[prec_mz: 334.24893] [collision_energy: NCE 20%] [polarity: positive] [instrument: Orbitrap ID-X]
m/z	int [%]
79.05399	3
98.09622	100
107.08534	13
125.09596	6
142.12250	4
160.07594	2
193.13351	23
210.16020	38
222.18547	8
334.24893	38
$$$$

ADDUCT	[M+H]+
FORMULA	C19H31N3O2
SMILES	CC(C)c1noc(C2(NC(=O)CCC3CCCC3)CCCCC2)n1
